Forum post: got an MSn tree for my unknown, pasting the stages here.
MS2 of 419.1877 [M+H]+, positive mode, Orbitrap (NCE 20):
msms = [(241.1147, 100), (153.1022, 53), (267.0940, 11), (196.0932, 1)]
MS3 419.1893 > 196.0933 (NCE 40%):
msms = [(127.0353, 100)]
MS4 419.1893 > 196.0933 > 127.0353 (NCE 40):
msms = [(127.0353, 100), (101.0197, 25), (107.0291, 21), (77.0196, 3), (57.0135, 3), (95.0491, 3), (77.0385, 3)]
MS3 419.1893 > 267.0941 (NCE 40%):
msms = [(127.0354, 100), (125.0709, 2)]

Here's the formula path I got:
C21H25F2N4O3+ -(C10H13N3O3)-> C11H12F2N+ -(C4H7N)-> C7H5F2+
C21H25F2N4O3+ -(C8H12N2O)-> C13H13F2N2O2+
FORMULA: C21H24F2N4O3
SMILES: O=C(NCc1noc2c1CCCC2)NC1CCCN(Cc2ccc(F)cc2F)C1=O
